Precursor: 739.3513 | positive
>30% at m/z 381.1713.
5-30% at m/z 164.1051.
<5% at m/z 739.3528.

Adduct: [2M+Na]+
Formula: C19H23FN4O2
Instrument: Bruker timsTOF Pro 2
Collision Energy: 20/40/60 eV combined
Ccs: 285.2
